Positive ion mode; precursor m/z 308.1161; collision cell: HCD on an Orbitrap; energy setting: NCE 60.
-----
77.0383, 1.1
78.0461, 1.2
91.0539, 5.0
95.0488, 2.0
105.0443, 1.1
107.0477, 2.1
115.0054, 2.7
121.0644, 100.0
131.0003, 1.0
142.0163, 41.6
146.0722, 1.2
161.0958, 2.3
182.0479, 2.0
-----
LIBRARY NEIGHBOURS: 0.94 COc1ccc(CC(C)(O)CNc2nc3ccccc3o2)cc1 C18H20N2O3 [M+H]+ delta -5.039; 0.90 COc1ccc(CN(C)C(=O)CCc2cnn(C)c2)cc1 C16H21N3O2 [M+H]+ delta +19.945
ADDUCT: [M+H]+
FORMULA: C15H18ClN3O2
FRAGMENTS: 142.0163 C5H5ClN3+; 121.0644 C8H9O+; 91.0539 C7H7+
GROUPS: alcohol; methoxy; benzene ring; pyrimidine; aryl chloride
SMILES: COc1ccc(CC(C)(O)CNc2ncc(Cl)cn2)cc1
